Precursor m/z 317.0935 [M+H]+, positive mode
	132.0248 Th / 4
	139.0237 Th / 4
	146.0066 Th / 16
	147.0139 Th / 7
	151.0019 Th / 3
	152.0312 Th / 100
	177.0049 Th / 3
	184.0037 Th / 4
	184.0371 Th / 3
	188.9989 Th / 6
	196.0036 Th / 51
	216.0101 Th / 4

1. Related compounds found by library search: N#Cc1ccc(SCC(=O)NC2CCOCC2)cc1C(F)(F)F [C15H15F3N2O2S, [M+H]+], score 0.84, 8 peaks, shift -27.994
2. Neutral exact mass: 316.0857
3. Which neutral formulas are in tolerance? C13H18Cl2N4O (+1.4 ppm), C14H15F3N2OS (+1.6 ppm), C17H9FN6 (-3.3 ppm), C14H18FO5P (-4.3 ppm), C11H22ClO6P (+6.2 ppm); 69 CHNOPSFCl formulas within 10 ppm
4. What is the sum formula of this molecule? C14H15F3N2OS
5. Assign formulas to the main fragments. 188.9989 C8H4F3S+; 152.0312 C8H4F2N+; 147.0139 C8H5NS+
6. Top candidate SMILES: CC(C)(C)NC(=O)CSc1ccc(C#N)c(C(F)(F)F)c1
7. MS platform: Bruker timsTOF Pro 2
8. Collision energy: 60 eV
9. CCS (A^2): 170.2
